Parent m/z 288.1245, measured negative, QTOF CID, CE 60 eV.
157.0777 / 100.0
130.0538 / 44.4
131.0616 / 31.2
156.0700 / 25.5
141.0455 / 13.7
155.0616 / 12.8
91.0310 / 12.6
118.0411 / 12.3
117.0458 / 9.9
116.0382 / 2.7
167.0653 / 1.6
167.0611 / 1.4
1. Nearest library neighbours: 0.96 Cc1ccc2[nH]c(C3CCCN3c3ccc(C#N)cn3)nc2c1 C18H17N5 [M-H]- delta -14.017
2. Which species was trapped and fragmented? [M-H]-
3. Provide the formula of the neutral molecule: C17H15N5
4. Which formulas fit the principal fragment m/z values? 157.0777 C10H9N2-, 156.0700 C10H8N2-, 155.0616 C10H7N2-, 141.0455 C9H5N2-, 131.0616 C8H7N2-, 130.0538 C8H6N2-, 118.0411 C6H4N3-, 91.0310 C5H3N2-
5. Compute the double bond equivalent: 13
6. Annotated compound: 6-[2-(1H-1,3-benzodiazol-2-yl)pyrrolidin-1-yl]pyridine-3-carbonitrile
7. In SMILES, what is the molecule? c1ccc2nc(C3CCCN3c3ccc(C#N)cn3)[nH]c2c1
